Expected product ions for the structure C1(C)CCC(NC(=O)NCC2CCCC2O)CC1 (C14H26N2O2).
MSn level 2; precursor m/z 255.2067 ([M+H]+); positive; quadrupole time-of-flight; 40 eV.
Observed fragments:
77.0395:4 79.0552:24 81.0708:100 97.1021:8 98.0970:76 116.1077:19
Collision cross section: 166.5
